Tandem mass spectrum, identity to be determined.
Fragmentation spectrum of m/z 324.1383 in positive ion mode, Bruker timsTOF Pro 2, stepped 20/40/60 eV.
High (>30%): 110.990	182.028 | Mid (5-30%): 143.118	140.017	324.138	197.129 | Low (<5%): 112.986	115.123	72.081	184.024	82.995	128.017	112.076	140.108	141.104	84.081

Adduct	[M+H]+
Neutral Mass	323.1304
Precursor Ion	C15H22N3O3S+
Fragments	197.129 C10H17N2O2+; 182.028 C8H8NO2S+; 143.118 C7H15N2O+; 140.017 C6H6NOS+; 115.123 C6H15N2+; 110.990 C5H3OS+; 72.081 C4H10N+
Formula	C15H21N3O3S
Rdbe	7
Groups	amide, lactam, thiophene
Smiles	CCN1CCCN(C(=O)CCNC(=O)c2cccs2)CC1=O
